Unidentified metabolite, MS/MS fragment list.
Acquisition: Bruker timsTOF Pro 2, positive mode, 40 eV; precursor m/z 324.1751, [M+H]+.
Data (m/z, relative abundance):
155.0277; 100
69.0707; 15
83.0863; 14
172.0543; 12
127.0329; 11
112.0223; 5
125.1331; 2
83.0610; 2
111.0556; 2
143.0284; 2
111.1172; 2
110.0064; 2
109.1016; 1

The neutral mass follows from [M+H]+ as 324.1751 - 1.0073 = 323.1678 Da.
Of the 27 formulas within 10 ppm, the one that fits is C16H25N3O2S (+3.3 ppm, RDBE 6).
Top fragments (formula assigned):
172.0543 C6H10N3OS+, loss of C10H16O
155.0277 C6H7N2OS+, loss of C10H19NO
127.0329 C5H7N2S+, loss of C11H19NO2
112.0223 C5H6NS+, loss of C11H20N2O2
83.0863 C6H11+, loss of C10H15N3O2S
69.0707 C5H9+, loss of C11H17N3O2S
Product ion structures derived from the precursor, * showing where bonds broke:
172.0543 *NCc1nc(C)c(C(N)=O)s1
155.0277 *Cc1nc(C)c(C(N)=O)s1
127.0329 *NCc1nc(C)c(*)s1
112.0223 *Cc1nc(C)c(*)s1
Identification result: 2-{[2-(3,3-dimethylcyclohexyl)acetamido]methyl}-4-methyl-1,3-thiazole-5-carboxamide (C16H25N3O2S) with SMILES Cc1nc(CNC(=O)CC2CCCC(C)(C)C2)sc1C(N)=O.
